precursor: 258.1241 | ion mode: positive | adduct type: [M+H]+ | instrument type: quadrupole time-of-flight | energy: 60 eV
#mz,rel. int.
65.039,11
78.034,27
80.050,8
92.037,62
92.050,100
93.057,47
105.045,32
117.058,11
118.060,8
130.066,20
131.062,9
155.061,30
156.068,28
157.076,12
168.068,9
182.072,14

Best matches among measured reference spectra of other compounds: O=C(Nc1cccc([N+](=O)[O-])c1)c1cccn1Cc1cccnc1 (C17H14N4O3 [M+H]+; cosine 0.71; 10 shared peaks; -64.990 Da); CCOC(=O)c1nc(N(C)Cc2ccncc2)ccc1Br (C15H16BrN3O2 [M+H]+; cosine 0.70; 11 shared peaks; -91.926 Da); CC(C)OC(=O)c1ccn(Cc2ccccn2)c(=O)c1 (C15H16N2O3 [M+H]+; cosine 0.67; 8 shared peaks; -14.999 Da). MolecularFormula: C14H15N3O2. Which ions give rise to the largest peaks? 182.072 C11H8N3+; 131.062 C8H7N2+; 117.058 C8H7N+; 105.045 C6H5N2+; 93.057 C6H7N+; 92.050 C6H6N+; 92.037 C5H4N2+; 78.034 C5H4N+. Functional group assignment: carboxylic acid, pyridine. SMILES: CCN(Cc1ccccn1)c1cccc(C(=O)O)n1.
